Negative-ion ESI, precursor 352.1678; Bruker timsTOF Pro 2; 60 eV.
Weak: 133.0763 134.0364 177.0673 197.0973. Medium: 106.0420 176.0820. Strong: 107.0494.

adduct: [M-H]-
neutral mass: 353.1739
candidate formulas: C17H24FN3O4 (0.0 ppm), C20H23N3O3 (+3.2 ppm), C13H20FN9O2 (+7.6 ppm), C25H23NO (-8.2 ppm); 45 CHNOPSFCl formulas within 10 ppm
formula: C20H23N3O3
groups: amide; benzene ring; pyridine
smiles: CCC(Oc1ccccc1C)C(=O)Nc1ccc(NC(=O)C2CC2)nc1
name: N-{5-[2-(2-methylphenoxy)butanamido]pyridin-2-yl}cyclopropanecarboxamide
